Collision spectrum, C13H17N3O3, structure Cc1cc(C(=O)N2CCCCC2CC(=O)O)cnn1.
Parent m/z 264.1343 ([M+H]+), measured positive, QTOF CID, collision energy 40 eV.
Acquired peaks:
128.072(17) C6H10NO2+;
124.077(27) C7H10NO+;
123.056(81) C6H7N2O+;
121.041(20) C6H5N2O+;
95.062(100) C5H7N2+;
94.054(29) C5H6N2+;
84.082(18) C5H10N+;
82.030(13) C4H4NO+
